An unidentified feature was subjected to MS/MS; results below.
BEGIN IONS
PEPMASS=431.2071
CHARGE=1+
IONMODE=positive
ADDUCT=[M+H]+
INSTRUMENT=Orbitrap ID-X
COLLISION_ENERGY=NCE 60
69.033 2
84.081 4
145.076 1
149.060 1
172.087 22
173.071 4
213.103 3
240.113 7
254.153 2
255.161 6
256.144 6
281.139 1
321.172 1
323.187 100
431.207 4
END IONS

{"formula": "C25H26N4O3", "smiles": "CC1Oc2ccccc2OC1C(=O)Nc1ccc(-c2ccc(N3CCCCC3)nn2)cc1"}
